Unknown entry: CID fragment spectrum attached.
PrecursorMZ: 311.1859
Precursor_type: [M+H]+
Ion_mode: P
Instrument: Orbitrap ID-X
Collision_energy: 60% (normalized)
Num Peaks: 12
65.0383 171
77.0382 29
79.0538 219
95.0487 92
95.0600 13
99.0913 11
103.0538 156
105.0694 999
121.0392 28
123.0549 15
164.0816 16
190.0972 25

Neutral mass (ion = [M+H]+): 311.1859 - 1.0073 = 310.1786 Da.
Searched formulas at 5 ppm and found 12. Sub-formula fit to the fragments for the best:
C18H30S2 -0.9 ppm, 89%
C17H26O5 +1.9 ppm, 94%
C18H22N4O -2.4 ppm, 100%
C11H19FN10 +2.6 ppm, 90%
Flag: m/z 121.0392 has no C17H26O5-derived formula; C18H22N4O gives C6H5N2O+.
Selected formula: C18H22N4O (error -2.4 ppm, RDBE 10).
With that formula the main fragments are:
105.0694 C8H9+, loss of C10H14N4O
103.0538 C8H7+, loss of C10H16N4O
79.0538 C6H7+, loss of C12H16N4O
65.0383 C5H5+, loss of C13H18N4O
Fragment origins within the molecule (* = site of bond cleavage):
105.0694 *CCc1ccccc1
103.0538 *CCc1ccccc1
79.0538 *c1ccccc1
The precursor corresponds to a C18H22N4O species with structure N1(C(=O)c2ccnnc2C)CCN(CCc2ccccc2)CC1.
